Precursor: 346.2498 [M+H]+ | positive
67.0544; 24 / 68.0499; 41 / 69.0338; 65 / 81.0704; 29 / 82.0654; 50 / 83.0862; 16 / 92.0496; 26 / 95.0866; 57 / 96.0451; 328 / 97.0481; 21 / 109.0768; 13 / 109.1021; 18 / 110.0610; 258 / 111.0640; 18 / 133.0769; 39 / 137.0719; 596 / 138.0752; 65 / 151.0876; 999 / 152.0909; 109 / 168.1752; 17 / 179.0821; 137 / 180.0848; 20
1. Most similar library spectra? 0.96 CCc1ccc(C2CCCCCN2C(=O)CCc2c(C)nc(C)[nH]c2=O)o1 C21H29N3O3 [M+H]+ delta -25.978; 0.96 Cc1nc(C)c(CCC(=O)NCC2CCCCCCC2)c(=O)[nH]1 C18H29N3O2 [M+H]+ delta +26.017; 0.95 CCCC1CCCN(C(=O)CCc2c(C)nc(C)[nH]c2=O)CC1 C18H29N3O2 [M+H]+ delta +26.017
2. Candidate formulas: C20H31N3O2 (+2.6 ppm), C19H36ClNO2 (-2.7 ppm), C13H28FN9O (+7.1 ppm), C17H32F5N (-8.6 ppm), C25H31N (-9.1 ppm); 14 CHNOPSFCl formulas within 10 ppm
3. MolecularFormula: C20H31N3O2
4. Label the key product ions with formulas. 151.0876 C8H11N2O+; 137.0719 C7H9N2O+; 96.0451 C5H6NO+
5. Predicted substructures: amide, pyrrolidine, pyrimidine
6. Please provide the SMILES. Cc1nc(C)c(CCC(=O)N2CCCC2CC2CCCCC2)c(=O)[nH]1
7. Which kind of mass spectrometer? Bruker timsTOF Pro 2
8. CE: 60 eV
9. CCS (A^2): 194.6
